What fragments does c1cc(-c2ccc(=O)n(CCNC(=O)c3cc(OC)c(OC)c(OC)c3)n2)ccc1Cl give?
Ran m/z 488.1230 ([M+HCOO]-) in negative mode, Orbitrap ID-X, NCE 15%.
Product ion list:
mass: 44.998 205.016 442.116
intensity: 100 8 8
